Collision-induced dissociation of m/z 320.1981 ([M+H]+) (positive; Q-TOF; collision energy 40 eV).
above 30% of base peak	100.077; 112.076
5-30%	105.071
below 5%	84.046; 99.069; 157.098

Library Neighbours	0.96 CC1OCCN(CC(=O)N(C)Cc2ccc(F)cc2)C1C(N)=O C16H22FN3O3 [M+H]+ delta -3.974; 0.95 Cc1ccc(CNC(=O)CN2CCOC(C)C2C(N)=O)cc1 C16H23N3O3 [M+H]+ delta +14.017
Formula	C17H25N3O3
Fragments	112.076 C6H10NO+, 105.071 C8H9+, 100.077 C5H10NO+, 99.069 C5H9NO+
Groups	amide; tertiary amine; benzene ring; morpholine
Name	(2R,3S)-2-methyl-4-({methyl[(2-methylphenyl)methyl]carbamoyl}methyl)morpholine-3-carboxamide
Smiles	Cc1ccccc1CN(C)C(=O)CN1CCOC(C)C1C(N)=O
